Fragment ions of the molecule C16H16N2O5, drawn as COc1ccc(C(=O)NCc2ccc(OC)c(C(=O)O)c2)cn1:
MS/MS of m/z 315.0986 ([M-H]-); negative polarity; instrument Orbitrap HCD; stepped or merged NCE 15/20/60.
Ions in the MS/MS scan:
strong (>30%): 41.998 [CNO-] 119.050 [C8H7O-] 151.051 [C7H7N2O2-] 271.108 [C15H15N2O3-]
medium (5-30%): 108.045 [C6H6NO-] 241.098 [C14H13N2O2-] 315.098 [C16H15N2O5-]
weak (<5%): 211.087 [C13H11N2O-]
